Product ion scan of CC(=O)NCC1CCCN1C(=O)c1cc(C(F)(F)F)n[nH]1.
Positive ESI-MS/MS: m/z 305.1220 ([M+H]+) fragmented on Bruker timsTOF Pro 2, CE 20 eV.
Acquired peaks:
305.122, Intensität 90
287.112, Intensität 20
263.112, Intensität 44
246.085, Intensität 100
245.101, Intensität 98
192.038, Intensität 48
126.092, Intensität 30
125.108, Intensität 12
CCS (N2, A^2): 163.8
